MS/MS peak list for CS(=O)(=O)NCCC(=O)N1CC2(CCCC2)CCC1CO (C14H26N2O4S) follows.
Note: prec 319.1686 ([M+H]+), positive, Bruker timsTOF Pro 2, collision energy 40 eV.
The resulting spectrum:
301.1584 5
206.1547 10
170.1548 100
152.1445 21
135.1178 13
109.1023 5
108.0122 26
93.0708 7
CCS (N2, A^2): 172.5
